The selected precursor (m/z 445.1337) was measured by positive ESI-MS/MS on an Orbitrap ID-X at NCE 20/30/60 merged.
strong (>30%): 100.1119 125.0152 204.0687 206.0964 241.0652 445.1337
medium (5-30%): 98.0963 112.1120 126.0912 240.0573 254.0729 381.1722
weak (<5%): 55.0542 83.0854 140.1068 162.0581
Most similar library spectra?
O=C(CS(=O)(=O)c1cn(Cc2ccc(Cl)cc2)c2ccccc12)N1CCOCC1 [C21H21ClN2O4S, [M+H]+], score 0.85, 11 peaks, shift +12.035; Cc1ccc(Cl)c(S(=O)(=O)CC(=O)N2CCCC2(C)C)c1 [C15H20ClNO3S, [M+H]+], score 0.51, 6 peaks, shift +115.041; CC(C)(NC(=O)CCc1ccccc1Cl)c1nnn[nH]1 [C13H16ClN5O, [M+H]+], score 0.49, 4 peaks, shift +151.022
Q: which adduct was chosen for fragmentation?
[M+H]+
Candidate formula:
C23H25ClN2O3S
Interpreted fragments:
240.0573 C15H11ClN+, 206.0964 C15H12N+, 204.0687 C8H14NO3S+, 126.0912 C7H12NO+, 125.0152 C7H6Cl+, 112.1120 C7H14N+, 100.1119 C6H14N+, 98.0963 C6H12N+
Annotated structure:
CC1CCN(C(=O)CS(=O)(=O)c2cn(Cc3ccccc3Cl)c3ccccc23)CC1
